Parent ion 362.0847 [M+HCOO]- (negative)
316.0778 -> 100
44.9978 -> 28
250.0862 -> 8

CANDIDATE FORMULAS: C17H13F2NO3 (+0.5 ppm), C14H18Cl2FN3 (+1.0 ppm), C10H13F2N7OS (-1.7 ppm), C12H11N7O4 (-2.4 ppm), C12H17ClFN5S (-3.9 ppm); 31 CHNOPSFCl formulas within 5 ppm
FORMULA: C17H13F2NO3
FRAGMENTS: 316.0778 C17H12F2NO3-, 250.0862 C16H12NO2-, 44.9978 CHO2-
SMILES: FC1(F)Oc2ccc(C(=O)NC3Cc4ccccc4C3)cc2O1
INSTRUMENT: Orbitrap ID-X
COLLISION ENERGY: 20% (normalized)
